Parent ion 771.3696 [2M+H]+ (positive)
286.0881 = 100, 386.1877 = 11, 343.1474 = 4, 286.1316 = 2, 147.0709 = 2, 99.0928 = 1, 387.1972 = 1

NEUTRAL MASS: 385.1802
FORMULA: C21H24FN3O3
PRECURSOR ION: C42H49F2N6O6+
FRAGMENTS: 386.1877 C21H25FN3O3+
NAME: 2-(4-fluorophenoxy)-N-{[4-(4-methylpiperazine-1-carbonyl)phenyl]methyl}acetamide
SMILES: CN1CCN(C(=O)c2ccc(CNC(=O)COc3ccc(F)cc3)cc2)CC1
INSTRUMENT: Bruker timsTOF Pro 2
COLLISION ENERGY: 60 eV
CCS: 275.2
